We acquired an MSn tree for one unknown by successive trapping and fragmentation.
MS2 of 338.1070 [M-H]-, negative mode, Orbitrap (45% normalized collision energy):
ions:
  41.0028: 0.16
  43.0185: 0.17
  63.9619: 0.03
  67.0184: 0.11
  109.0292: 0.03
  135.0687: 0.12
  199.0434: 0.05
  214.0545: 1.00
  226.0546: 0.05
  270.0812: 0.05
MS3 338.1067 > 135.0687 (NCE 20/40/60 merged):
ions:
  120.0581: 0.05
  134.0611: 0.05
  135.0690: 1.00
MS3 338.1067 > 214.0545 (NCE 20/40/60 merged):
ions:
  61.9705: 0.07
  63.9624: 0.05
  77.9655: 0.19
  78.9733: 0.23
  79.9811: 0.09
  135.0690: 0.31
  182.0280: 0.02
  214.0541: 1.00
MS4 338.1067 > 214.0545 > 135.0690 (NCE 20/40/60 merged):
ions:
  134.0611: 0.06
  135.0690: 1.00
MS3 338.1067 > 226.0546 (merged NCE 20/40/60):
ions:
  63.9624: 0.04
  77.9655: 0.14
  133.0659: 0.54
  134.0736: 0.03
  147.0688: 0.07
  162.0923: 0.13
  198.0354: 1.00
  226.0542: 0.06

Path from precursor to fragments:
C16H20NO5S- -(C7H8O2)-> C9H12NO3S-
C16H20NO5S- -(C6H8O2)-> C10H12NO3S-
Proposed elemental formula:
C16H21NO5S
Resolved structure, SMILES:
O=S(=O)(NCCC(O)c1ccco1)c1cc(C)c(C)cc1OC
